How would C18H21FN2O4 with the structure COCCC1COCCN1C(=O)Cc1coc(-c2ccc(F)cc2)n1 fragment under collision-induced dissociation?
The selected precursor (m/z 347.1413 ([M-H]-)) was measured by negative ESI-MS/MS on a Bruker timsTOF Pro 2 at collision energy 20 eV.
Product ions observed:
ABUNDANT (above 30% of base peak) at m/z 176.051, 347.143.
LESS ABUNDANT (5-30%) at m/z 82.067, 176.059, 202.032, 202.067, 226.109, 241.119, 316.117.
LOW ABUNDANCE (below 5%) at m/z 202.027, 202.039, 257.108.
CCS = 182.9
